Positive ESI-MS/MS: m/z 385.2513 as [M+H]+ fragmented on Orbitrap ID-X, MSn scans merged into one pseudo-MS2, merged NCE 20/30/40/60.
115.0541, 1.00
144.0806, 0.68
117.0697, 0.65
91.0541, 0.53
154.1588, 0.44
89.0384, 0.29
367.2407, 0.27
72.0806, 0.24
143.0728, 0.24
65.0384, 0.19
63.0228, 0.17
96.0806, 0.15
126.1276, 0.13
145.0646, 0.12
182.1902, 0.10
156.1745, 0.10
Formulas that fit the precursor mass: C23H32F4 (0.0 ppm), C14H37N6O2PS (+1.0 ppm), C12H32N8O6 (-1.2 ppm), C20H36N2O3S (-1.7 ppm), C18H35F3N2OS (+4.7 ppm); 23 CHNOPSFCl formulas within 5 ppm
Assigned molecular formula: C20H36N2O3S
Main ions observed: 154.1588 C10H20N+, 144.0806 C10H10N+, 117.0697 C9H9+, 115.0541 C9H7+, 91.0541 C7H7+
What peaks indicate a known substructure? 91.0541 = benzyl/tropylium
Compound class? Benzenoids > Benzene and substituted derivatives > Phenylbutylamines
Structure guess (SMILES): CCCCCCCN(CC)CCCC(O)c1ccc(NS(C)(=O)=O)cc1
What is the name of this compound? Ibutilide
